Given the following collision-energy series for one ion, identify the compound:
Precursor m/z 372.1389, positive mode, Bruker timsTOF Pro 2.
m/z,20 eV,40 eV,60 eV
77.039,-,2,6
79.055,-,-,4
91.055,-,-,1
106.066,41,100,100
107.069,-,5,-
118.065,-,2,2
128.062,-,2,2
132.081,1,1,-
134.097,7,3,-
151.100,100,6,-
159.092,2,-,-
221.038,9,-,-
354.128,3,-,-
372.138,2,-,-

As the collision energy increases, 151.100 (C9H13NO+) gives way to 106.066 (C7H8N+) as the dominant ion.
How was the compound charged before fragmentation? [M+H]+. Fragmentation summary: 151.100 C9H13NO+; 106.066 C7H8N+. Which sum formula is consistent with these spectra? C19H21N3O3S. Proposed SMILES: Cc1ccc(-n2cc(S(=O)(=O)N(CC(C)O)c3ccccc3)cn2)cc1. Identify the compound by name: N-(2-hydroxypropyl)-1-(4-methylphenyl)-N-phenyl-1H-pyrazole-4-sulfonamide.
